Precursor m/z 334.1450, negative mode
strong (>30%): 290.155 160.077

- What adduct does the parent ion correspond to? [M-H]-
- Possible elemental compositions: C21H21NO3 (+0.4 ppm), C17H17N7O (+8.4 ppm), C10H21N7O6 (-9.1 ppm); 45 CHNOPSFCl formulas within 10 ppm
- Formula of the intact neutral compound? C21H21NO3
- What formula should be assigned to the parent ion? C21H20NO3-
- Can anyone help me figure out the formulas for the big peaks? 290.155 C20H20NO-; 160.077 C10H10NO-
- What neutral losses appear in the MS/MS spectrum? CO2 (carbon dioxide) to 290.155
- Annotated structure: c1c(C(=O)N2CCC(C(=O)O)(c3ccccc3)C2)ccc2c1CCC2
- Which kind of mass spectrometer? Bruker timsTOF Pro 2
- Collision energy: stepped 20/40/60 eV
- Collision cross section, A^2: 257.8
